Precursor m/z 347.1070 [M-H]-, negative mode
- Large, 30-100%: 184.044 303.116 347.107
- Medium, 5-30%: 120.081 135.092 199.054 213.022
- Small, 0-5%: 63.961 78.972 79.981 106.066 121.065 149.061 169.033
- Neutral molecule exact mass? 348.1144
- Provide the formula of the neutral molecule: C17H20N2O4S
- What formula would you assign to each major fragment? 303.116 C16H19N2O2S-, 213.022 C9H9O4S-, 199.054 C8H11N2O2S-, 184.044 C8H10NO2S-, 135.092 C8H11N2-
- Losses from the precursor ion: CO2 (carbon dioxide) to 303.116
- Unsaturation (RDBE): 9
- Structure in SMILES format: O=C(O)c1cc(C)c(C)c(S(=O)(=O)NCc2ncccc2CC)c1
- Which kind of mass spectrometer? Bruker timsTOF Pro 2
- CE: 20/40/60 eV combined
- CCS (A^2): 195.7
